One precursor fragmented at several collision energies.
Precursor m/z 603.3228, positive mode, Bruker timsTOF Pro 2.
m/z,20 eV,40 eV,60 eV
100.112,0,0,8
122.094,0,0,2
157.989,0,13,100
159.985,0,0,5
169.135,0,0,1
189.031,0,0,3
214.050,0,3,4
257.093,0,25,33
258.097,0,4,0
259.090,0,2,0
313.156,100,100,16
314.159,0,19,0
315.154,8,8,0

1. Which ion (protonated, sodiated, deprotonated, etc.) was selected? [2M+Na]+
2. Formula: C13H26N2O3S
3. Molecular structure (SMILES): O=C(NCCS(=O)(=O)C(C)(C)C)N(C)C(C)C1CC1
